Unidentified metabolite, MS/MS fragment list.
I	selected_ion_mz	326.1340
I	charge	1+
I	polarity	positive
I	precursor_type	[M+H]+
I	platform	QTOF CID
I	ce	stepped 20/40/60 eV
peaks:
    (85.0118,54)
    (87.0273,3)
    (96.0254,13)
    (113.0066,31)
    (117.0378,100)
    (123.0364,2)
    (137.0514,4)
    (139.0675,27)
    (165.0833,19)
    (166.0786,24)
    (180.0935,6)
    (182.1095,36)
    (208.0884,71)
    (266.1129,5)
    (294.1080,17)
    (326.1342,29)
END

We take [M+H]+, so the intact neutral weighs 326.1340 - 1.0073 = 325.1267 Da.
46 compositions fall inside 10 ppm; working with C15H20FN3O2S (+2.1 ppm; RDBE 7).
Fragment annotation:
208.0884 C10H11FN3O+, loss of C5H10OS
182.1095 C9H13FN3+, loss of C6H8O2S
166.0786 C8H9FN3+, loss of C7H12O2S
139.0675 C7H8FN2+, loss of C8H13NO2S
117.0378 C5H9OS+, loss of C10H12FN3O
Possible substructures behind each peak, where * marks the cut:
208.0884 *C(=O)N1CCN(c2cccc(F)n2)CC1
182.1095 *N1CCN(c2cccc(F)n2)CC1
117.0378 *C1(OC)CCSC1
Pretty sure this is COC1(C(=O)N2CCN(c3cccc(F)n3)CC2)CCSC1 - formula checks out as C15H20FN3O2S.
